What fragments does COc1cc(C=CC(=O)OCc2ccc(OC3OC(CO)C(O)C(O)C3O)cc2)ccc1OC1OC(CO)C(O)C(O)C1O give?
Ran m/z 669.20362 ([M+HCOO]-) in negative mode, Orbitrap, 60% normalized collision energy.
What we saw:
193.04973 (999), 134.03659 (771), 149.06004 (155), 117.03398 (42), 133.02886 (40), 178.02631 (26)
